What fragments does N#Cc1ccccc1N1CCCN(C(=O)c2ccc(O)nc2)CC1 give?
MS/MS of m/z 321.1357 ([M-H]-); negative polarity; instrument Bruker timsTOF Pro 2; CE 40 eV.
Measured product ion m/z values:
(70.0656,14)|(93.0223,79)|(94.0305,100)|(102.0355,7)|(107.0375,3)|
(116.0494,6)|(117.0462,85)|(118.0299,3)|(120.0456,19)|(121.0170,22)|
(122.0244,16)|(136.0396,11)|(143.0620,49)|(145.0389,3)|(161.0355,12)|
(161.0416,6)|(163.0510,28)|(200.1192,52)|(321.1361,83)
CCS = 182.7
